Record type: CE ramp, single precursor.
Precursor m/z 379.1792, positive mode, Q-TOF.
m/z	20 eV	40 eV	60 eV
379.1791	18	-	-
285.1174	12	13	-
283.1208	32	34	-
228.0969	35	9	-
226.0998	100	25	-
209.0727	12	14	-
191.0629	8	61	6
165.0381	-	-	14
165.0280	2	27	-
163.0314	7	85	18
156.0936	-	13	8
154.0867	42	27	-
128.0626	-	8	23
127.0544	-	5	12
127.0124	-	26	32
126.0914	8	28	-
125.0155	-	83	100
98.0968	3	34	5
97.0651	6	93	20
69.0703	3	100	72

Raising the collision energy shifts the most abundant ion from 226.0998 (C12H17ClNO+) to 125.0155 (C7H6Cl+).
Question: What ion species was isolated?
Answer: [M+H]+
Question: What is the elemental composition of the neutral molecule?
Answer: C20H27ClN2O3
Question: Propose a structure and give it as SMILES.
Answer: O=C(CNC(=O)C1CCCC1)NCC1(c2ccc(Cl)cc2)CCOCC1
